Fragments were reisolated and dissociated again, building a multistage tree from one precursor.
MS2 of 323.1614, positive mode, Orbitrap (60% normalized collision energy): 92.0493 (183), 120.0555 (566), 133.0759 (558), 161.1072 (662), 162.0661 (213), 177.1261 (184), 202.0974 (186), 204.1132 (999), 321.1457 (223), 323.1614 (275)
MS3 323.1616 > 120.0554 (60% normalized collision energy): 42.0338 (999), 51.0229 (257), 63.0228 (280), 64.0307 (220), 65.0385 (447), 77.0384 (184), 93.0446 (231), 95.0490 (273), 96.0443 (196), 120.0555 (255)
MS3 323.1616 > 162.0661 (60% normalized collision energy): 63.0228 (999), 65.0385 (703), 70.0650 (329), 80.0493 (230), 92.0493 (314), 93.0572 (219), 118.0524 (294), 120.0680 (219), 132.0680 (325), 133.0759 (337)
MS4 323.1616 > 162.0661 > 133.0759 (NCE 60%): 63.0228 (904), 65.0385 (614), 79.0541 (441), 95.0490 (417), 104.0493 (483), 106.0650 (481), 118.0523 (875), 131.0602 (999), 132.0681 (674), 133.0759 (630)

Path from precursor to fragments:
C17H19N6O+ -(C11H13N3O)-> C6H6N3+
C17H19N6O+ -(C9H11N3)-> C8H8N3O+
adduct: [M+H]+
formula: C17H18N6O
smiles: C(=O)(NCc1ccnc(N2CCCC2)c1)c1ccc2nccn2n1
